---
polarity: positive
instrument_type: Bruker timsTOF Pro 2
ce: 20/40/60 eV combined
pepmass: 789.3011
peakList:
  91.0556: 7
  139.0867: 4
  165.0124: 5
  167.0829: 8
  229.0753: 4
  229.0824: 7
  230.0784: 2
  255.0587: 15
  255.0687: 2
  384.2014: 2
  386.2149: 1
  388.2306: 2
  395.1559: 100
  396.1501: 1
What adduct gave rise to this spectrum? [2M+H]+. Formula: C21H22N4O2S. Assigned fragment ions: 255.0587 C14H11N2OS+; 165.0124 C7H5N2OS+; 139.0867 C7H11N2O+; 91.0556 C7H7+. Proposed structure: Cc1nn(Cc2ccccc2)c2sc(C(=O)N3CCCC4C(=O)NCC43)cc12.
